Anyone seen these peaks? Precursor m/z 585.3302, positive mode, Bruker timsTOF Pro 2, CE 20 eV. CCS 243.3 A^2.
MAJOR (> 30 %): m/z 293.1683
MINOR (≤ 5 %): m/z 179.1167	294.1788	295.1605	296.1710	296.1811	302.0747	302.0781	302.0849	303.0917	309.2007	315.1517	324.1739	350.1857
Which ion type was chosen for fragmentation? [2M+H]+. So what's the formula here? C16H24N2OS. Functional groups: amide; piperidine. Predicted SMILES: Cc1nscc1C(=O)N1CCCC2(CCCCCC2)C1.
